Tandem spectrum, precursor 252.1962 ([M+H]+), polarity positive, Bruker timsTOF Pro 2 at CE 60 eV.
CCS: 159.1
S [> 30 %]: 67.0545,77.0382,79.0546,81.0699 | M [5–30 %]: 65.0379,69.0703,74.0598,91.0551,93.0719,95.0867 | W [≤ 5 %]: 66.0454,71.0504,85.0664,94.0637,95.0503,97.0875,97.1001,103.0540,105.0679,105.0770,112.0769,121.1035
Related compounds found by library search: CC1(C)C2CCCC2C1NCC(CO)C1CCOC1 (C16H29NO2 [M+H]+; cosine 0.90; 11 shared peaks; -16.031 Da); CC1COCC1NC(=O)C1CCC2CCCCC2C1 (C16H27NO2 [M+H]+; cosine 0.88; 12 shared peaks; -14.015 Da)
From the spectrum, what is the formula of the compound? C15H25NO2
Assigned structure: CC(C)(C)C1CC(NC(=O)C2CC=CC2)CCO1
